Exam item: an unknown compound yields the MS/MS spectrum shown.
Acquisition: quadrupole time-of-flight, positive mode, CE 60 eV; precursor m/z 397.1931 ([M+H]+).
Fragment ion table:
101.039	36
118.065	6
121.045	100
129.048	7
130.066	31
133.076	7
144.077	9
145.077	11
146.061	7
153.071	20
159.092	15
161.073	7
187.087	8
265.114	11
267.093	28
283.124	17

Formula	C23H25FN2O3
Smiles	COC(C)(C(=O)Nc1ccc2c(c1)CCC(=O)N2CC1CC1)c1ccccc1F
